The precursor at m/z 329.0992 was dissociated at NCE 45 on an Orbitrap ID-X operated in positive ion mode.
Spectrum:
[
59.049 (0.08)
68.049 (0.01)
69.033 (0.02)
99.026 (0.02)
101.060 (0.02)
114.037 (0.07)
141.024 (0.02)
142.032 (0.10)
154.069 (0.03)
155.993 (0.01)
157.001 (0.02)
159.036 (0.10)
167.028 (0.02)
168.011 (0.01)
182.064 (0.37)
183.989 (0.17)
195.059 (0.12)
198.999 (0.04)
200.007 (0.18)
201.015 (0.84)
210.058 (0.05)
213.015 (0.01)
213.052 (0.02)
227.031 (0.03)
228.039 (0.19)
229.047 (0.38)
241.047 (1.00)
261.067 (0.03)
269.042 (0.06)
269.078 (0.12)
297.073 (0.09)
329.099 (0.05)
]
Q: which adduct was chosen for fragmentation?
[M+H]+
Calculate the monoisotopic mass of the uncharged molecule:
328.0915
Precursor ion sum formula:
C14H21N2O3S2+
Which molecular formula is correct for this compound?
C14H20N2O3S2
What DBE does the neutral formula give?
6
Substructures:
ester, methoxy, thioether, pyrimidine
Connectivity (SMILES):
CCC(Sc1nc2c(c(=O)n1CC)SC(C)C2)C(=O)OC
